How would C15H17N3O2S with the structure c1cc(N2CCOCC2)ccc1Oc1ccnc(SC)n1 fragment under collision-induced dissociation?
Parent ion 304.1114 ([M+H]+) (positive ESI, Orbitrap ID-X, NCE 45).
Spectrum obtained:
132.0803 100
163.0988 63
220.0662 52
212.0814 45
105.0568 39
235.0900 35
256.1075 35
260.0846 35
174.0239 28
191.0633 26
210.0657 26
304.1117 25
